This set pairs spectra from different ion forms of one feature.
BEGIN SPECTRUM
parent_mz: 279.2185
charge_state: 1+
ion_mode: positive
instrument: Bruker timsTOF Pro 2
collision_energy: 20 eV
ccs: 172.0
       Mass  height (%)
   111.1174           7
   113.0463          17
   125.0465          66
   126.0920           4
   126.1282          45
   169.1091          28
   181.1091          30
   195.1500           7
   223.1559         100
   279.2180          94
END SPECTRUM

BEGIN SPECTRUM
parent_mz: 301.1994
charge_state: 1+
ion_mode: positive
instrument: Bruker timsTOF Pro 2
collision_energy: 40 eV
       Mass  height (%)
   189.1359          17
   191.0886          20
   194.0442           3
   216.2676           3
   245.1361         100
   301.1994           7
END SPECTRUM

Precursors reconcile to 278.2112 from 279.2185 as [M+H]+, 278.2102 from 301.1994 as [M+Na]+.
- Molecular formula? C15H26N4O
- Top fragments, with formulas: from the [M+H]+ precursor, 223.1559 C11H19N4O+, 181.1091 C8H13N4O+, 169.1091 C7H13N4O+, 126.1282 C8H16N+, 125.0465 C4H5N4O+
- Propose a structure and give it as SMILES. CC(C)(C)n1cc(C(=O)NCC2C(C)(C)C2(C)C)nn1
